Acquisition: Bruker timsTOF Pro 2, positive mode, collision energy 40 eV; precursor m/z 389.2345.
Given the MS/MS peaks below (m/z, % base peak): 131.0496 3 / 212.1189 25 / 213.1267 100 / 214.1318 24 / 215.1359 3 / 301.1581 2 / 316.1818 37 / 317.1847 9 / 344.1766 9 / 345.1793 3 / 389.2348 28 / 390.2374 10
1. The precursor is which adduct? [M+H]+
2. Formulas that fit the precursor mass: C21H37FOS2 (+0.6 ppm), C24H28N4O (+2.3 ppm), C16H32F4N4S (-3.0 ppm), C10H33N10O2PS (+6.7 ppm), C16H29FN6O4 (+9.8 ppm); 53 CHNOPSFCl formulas within 10 ppm
3. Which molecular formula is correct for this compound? C24H28N4O
4. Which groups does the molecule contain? amide, aniline nitrogen, benzene ring, imidazole
5. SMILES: CC(Nc1ccc(-c2cn3c(n2)CCCC3)cc1)c1ccc(C(=O)N(C)C)cc1
